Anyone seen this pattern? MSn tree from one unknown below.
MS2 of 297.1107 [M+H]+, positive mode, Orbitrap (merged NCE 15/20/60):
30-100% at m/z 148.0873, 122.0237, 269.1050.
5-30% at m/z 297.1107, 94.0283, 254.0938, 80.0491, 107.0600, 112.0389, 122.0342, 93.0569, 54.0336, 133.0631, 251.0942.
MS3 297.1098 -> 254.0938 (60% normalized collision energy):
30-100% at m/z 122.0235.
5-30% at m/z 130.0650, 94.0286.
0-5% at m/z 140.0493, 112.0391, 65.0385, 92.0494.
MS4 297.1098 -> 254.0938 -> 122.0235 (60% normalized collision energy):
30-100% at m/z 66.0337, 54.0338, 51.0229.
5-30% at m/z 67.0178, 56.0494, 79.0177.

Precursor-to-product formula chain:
C14H13N6O2+ -(HN3)-> C14H12N3O2+ -(C8H8N2)-> C6H4NO2+
FORMULA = C14H12N6O2
SMILES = c1c(NC(=O)c2ccc(=O)[nH]c2)cccc1-n1nnnc1C
